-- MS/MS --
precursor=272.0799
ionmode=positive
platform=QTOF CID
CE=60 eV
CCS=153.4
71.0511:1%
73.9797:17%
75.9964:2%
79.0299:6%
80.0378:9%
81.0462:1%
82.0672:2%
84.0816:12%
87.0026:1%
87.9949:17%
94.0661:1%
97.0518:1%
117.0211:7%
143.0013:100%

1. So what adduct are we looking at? [M+H]+
2. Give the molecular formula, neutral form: C11H14ClN3O3
3. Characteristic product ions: 84.0816 = tetrahydropyridinium (piperidine type)
4. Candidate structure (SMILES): Cn1ncc(Cl)c1C(=O)N1CCCC(C(=O)O)C1
5. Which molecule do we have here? 1-(4-chloro-1-methyl-1H-pyrazole-5-carbonyl)piperidine-3-carboxylic acid
